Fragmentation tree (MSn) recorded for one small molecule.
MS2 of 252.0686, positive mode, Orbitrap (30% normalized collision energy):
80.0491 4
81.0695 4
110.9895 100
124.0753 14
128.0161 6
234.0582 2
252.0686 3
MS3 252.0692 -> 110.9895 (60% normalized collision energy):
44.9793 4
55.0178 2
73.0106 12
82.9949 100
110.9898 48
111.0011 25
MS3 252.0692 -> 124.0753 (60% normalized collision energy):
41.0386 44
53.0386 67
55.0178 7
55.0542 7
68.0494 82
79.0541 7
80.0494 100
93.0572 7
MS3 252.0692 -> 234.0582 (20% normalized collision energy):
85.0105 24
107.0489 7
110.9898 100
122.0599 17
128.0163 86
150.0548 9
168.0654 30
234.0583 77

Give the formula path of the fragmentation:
C12H14NO3S+ -(C7H11NO2)-> C5H3OS+
C12H14NO3S+ -(C5H4O2S)-> C7H10NO+
C12H14NO3S+ -(H2O)-> C12H12NO2S+
Question: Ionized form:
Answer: [M+H]+
Question: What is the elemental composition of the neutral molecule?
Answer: C12H13NO3S
Question: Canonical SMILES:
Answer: O=C(O)C1CC2CCC1N2C(=O)c1ccsc1
